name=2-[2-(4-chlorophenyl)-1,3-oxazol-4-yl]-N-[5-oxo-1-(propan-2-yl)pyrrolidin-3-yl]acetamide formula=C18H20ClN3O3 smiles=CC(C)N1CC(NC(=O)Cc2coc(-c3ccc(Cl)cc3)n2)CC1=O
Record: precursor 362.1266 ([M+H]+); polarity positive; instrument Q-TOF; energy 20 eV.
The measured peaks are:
strong (>30%): 126.0919 237.0431 362.1271
medium (5-30%): 84.0447 143.1183 220.0172
weak (<5%): 192.0217 320.0811
